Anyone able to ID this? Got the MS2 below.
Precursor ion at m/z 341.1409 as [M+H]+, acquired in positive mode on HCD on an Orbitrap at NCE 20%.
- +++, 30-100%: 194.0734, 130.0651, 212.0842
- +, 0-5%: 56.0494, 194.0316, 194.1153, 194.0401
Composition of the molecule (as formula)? C20H21ClN2O. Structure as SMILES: OC1(c2ccc(Cl)cc2)CCN(Cc2c[nH]c3ccccc23)CC1.
